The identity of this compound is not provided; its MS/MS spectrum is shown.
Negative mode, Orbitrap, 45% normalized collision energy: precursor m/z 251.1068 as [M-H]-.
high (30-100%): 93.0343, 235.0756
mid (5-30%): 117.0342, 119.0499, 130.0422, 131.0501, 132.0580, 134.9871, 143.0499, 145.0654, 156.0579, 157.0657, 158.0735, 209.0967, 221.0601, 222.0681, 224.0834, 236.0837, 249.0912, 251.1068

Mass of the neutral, [M-H]- basis: 251.1068 + 1.0073 = 252.1141 Da
Searched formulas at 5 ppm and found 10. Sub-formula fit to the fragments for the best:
C12H17ClN4 -0.4 ppm, 67%
C7H14F2N6O2 -2.2 ppm, 98%
C10H13FN6O +2.3 ppm, 69%
C17H16O2 -3.8 ppm, 98%
C8H18FN4O2P -4.2 ppm, 89%
Tie-break: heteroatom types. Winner C17H16O2 (-3.8 ppm, RDBE 10); runner-up C7H14F2N6O2 needs more element kinds.
Interpreting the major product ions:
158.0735 C11H10O-, loss of C6H5O
157.0657 C11H9O-, loss of C6H6O
132.0580 C9H8O-, loss of C8H7O
130.0422 C9H6O-, loss of C8H9O
119.0499 C8H7O-, loss of C9H8O
117.0342 C8H5O-, loss of C9H10O
93.0343 C6H5O-, loss of C11H10O
Product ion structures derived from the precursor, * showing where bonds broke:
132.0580 *C(C=C)c1ccc(O)cc1
119.0499 *C=Cc1ccc(O)cc1
117.0342 *C=Cc1ccc(O)cc1
Class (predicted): Lignans, neolignans and related compounds
Which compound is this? (-)-nyasol, C17H16O2, SMILES C=CC(C=Cc1ccc(O)cc1)c1ccc(O)cc1.
Similar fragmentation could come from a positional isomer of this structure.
